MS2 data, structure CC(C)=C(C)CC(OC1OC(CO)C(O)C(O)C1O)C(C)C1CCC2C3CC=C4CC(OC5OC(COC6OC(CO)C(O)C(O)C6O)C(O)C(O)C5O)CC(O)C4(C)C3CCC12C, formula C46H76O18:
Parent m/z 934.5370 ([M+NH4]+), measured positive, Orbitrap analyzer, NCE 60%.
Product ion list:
(69.0696,379)
(81.0696,386)
(83.0851,371)
(85.0281,1000)
(93.0695,371)
(95.0853,497)
(97.0282,318)
(105.0696,387)
(107.0851,299)
(121.1007,290)
(131.0853,245)
(142.0775,270)
(145.1011,351)
(155.0846,279)
(157.1007,879)
(159.1163,463)
